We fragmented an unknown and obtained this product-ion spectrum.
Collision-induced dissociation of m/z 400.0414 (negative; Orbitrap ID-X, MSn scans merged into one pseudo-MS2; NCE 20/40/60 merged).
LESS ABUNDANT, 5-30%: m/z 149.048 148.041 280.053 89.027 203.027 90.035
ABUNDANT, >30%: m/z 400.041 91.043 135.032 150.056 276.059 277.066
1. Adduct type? [M-H]-
2. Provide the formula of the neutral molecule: C20H16ClNO4S
3. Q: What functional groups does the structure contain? ester, methoxy, aniline nitrogen, sulfonamide, benzene ring, aryl chloride
4. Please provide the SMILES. COC(=O)c1ccc(NS(=O)(=O)c2ccc(-c3ccc(Cl)cc3)cc2)cc1
